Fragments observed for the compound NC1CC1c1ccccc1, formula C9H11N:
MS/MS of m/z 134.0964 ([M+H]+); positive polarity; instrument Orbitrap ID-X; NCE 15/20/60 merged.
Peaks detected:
INTENSE (over 30%):
91.0539,117.0699
MODERATE (5 to 30%):
65.0382,115.0540
